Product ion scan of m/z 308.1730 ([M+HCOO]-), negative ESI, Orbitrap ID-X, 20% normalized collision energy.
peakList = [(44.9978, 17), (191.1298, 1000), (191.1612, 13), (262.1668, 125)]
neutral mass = 263.1746
precursor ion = C14H22N5O3-
fragments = 262.1668 C13H20N5O-, 191.1298 C10H15N4-
neutral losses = CH2O2 (formic acid from the adduct) to 262.1668
formula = C13H21N5O
rdbe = 6
groups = urea; pyrrolidine
smiles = Cc1nc(C2CN(C(=O)NCC)CC2C2CC2)n[nH]1
